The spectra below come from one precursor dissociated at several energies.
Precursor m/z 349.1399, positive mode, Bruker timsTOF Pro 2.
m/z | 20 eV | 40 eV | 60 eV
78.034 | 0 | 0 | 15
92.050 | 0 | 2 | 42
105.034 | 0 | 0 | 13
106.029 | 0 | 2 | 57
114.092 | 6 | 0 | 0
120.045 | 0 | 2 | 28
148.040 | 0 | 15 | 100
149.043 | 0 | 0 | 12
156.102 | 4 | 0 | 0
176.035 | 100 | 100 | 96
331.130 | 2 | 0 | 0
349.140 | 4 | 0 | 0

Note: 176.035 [C9H6NO3+] is the top peak at low CE, replaced by 148.040 [C8H6NO2+] once the energy is high.
Question: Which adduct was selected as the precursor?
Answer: [M+H]+
Question: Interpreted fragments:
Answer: 176.035 C9H6NO3+, 148.040 C8H6NO2+, 120.045 C7H6NO+, 106.029 C6H4NO+, 105.034 C7H5O+, 92.050 C6H6N+, 78.034 C5H4N+
Question: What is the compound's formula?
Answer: C17H20N2O6
Question: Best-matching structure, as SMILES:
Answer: O=C(O)CCN(C(=O)c1ccc2c(c1)OCC(=O)N2)C1CCOCC1
